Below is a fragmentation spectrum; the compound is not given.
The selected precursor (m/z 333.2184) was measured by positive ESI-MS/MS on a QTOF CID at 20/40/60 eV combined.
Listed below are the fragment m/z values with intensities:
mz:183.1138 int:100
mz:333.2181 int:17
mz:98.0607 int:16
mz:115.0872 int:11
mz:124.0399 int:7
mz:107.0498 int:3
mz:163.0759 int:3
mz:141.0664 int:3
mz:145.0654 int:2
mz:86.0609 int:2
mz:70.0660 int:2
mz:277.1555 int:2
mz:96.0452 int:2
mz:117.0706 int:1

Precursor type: [M+H]+. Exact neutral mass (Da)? 332.2100. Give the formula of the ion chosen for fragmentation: C19H29N2O3+. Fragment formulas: 183.1138 C9H15N2O2+, 124.0399 C6H6NO2+, 115.0872 C5H11N2O+, 107.0498 C7H7O+, 98.0607 C5H8NO+. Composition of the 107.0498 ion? C7H7O+. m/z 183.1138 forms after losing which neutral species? C10H14O. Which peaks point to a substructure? 70.0660 = pyrrolinium (proline/pyrrolidine immonium). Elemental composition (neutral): C19H28N2O3. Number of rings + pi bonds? 7. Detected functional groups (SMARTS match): amide, benzene ring, pyrrolidine. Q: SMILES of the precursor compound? CC(C)(C)c1ccc(OCCCC(=O)N2CCC(C(N)=O)C2)cc1.
